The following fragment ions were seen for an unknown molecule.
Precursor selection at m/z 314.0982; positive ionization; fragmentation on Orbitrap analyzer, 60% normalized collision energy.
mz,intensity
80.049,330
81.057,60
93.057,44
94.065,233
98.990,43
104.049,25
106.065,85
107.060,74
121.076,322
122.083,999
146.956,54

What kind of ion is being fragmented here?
[M+H]+
Which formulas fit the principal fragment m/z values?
122.083 C7H10N2+, 121.076 C7H9N2+, 80.049 C5H6N+
Loss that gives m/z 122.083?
C6H10NO2S2
Which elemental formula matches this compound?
C13H19N3O2S2
What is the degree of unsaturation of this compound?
6
Can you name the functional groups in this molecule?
tertiary amine, sulfonamide, thiophene
Structure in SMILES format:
C(CNS(=O)(=O)c1cccs1)(c1cccn1C)N(C)C
